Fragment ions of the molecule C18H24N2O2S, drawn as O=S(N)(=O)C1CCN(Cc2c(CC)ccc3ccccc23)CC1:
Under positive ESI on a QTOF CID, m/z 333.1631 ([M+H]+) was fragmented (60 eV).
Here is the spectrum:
154.0780 999
153.0702 524
141.0704 417
128.0626 116
169.1014 94
152.0624 88
129.0697 78
115.0548 78
167.0856 72
91.0548 27
CCS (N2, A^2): 178.5
